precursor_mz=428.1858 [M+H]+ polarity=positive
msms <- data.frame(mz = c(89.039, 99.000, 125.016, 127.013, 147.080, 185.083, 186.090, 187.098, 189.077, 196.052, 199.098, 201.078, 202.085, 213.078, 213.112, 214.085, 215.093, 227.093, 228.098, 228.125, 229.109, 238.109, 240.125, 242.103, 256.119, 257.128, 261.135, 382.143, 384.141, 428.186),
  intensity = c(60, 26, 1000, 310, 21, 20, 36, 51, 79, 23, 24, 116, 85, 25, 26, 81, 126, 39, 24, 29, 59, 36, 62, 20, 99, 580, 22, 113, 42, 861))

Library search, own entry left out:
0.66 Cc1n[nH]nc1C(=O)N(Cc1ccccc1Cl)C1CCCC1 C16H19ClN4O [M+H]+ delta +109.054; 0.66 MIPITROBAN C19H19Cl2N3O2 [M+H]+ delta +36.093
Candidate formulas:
C22H26ClN5O2 (+2.4 ppm), C17H26ClF4N5O (+5.4 ppm), C28H23F2NO (+8.8 ppm); 134 CHNOPSFCl formulas within 10 ppm
What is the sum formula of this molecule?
C22H26ClN5O2
Ion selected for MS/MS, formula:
C22H27ClN5O2+
In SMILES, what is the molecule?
CCOC(=O)c1cnc2c(c(C)nn2C)c1N1CCN(Cc2ccc(Cl)cc2)CC1
MS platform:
Bruker timsTOF Pro 2
Which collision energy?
20/40/60 eV combined
Collision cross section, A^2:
202.8
